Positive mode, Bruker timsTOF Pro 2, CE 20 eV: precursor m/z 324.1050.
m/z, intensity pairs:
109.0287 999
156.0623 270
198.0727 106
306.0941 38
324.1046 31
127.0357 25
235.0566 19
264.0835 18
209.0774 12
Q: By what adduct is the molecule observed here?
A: [M+H]+
Q: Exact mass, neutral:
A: 323.0969
Q: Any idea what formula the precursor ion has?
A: C16H16F2NO4+
Q: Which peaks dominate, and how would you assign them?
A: 198.0727 C10H10F2NO+; 156.0623 C8H8F2N+; 109.0287 C6H5O2+
Q: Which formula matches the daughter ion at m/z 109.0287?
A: C6H5O2+
Q: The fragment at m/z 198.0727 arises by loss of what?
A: C6H6O3
Q: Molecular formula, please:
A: C16H15F2NO4
Q: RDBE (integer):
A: 9
Q: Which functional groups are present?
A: carboxylic acid, amide, benzene ring, furan, aryl fluoride
Q: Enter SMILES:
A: Cc1occc1C(=O)N(CCC(=O)O)Cc1cccc(F)c1F
